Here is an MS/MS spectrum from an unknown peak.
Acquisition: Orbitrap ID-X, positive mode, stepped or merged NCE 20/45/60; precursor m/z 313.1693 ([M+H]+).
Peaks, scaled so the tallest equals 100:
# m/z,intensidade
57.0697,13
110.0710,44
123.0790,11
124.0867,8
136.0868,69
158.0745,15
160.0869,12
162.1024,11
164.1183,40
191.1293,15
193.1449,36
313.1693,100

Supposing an [M+H]+ ion, M works out to 313.1693 - 1.0073 = 312.1620 Da.
5 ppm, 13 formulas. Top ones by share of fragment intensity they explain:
C14H24N4O2S +0.1 ppm, 100%
C12H18F2N8 -0.7 ppm, 95%
C12H26FN2O4P +1.9 ppm, 10%
C9H25ClN8S +2.8 ppm, 10%
C9H19F3N8O -4.4 ppm, 46%
Result: C14H24N4O2S explains the most MS/MS signal at +0.1 ppm, RDBE 5.
Consistent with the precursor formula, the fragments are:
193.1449 C10H17N4+, loss of C4H8O2S
191.1293 C10H15N4+, loss of C4H10O2S
164.1183 C9H14N3+, loss of C5H11NO2S
160.0869 C9H10N3+, loss of C5H15NO2S
136.0868 C7H10N3+, loss of C7H15NO2S
110.0710 C5H8N3+, loss of C9H17NO2S
57.0697 C4H9+, loss of C10H16N4O2S; butyl cation
Structural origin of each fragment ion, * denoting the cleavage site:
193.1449 *N1CCCC(c2nnc3n2CCC3)C1
191.1293 *N1CCCC(c2nnc3n2CCC3)C1
110.0710 *c1nnc2n1CCC2
57.0697 *CC(C)C
The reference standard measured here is 1-(2-methylpropanesulfonyl)-3-{5H,6H,7H-pyrrolo[2,1-c][1,2,4]triazol-3-yl}piperidine, C14H24N4O2S, CC(C)CS(=O)(=O)N1CCCC(c2nnc3n2CCC3)C1.
Closely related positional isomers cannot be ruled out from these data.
